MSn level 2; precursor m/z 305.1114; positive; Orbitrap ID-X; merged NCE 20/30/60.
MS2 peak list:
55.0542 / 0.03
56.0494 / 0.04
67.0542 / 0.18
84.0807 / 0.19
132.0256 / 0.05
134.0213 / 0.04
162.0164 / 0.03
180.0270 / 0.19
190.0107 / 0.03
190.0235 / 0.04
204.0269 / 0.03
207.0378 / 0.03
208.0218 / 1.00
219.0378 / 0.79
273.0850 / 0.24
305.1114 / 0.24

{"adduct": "[M+H]+", "formula": "C13H15F3N2O3", "groups": "amide, methoxy, pyridine, piperidine, trifluoromethyl", "smiles": "N1(C(=O)c2cc(C(F)(F)F)c[nH]c2=O)CCC(OC)CC1"}
